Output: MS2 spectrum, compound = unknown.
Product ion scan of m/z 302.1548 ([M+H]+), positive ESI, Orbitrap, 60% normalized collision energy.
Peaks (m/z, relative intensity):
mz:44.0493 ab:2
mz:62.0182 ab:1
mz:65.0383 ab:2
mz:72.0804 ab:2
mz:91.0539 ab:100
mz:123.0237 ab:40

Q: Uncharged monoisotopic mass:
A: 301.1478
Q: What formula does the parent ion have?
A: C18H21FNO2+
Q: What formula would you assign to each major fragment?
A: 123.0237 C7H4FO+, 91.0539 C7H7+
Q: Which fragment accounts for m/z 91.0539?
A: C7H7+
Q: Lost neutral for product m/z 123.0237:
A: C11H17NO
Q: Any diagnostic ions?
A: 91.0539 = benzyl/tropylium
Q: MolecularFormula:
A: C18H20FNO2
Q: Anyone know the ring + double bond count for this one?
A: 9
Q: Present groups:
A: ester, tertiary amine, benzene ring, aryl fluoride
Q: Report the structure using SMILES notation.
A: c1(CN(C)CC(C)OC(=O)c2ccc(F)cc2)ccccc1
